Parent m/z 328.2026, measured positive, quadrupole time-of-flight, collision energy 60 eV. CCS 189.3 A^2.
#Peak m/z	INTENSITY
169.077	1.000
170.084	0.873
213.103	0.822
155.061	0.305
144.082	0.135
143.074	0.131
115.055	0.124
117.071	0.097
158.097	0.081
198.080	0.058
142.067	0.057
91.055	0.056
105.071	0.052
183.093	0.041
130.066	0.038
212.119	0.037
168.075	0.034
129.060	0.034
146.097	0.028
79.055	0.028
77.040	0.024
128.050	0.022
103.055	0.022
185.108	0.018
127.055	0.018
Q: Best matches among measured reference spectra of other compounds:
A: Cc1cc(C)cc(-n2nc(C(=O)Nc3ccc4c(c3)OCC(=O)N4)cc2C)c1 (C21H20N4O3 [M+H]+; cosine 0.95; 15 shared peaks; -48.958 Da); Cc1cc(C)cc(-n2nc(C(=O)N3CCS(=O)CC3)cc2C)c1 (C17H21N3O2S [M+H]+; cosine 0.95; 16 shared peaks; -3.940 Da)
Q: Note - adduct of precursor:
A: [M+H]+
Q: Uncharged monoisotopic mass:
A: 327.1947
Q: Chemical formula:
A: C19H25N3O2
Q: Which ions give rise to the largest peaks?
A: 213.103 C13H13N2O+, 170.084 C11H10N2+, 169.077 C11H9N2+
Q: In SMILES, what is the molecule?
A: Cc1cc(C)cc(-n2nc(C(=O)NCC3CCCOC3)cc2C)c1
Q: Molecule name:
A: 1-(3,5-dimethylphenyl)-5-methyl-N-[(oxan-3-yl)methyl]-1H-pyrazole-3-carboxamide
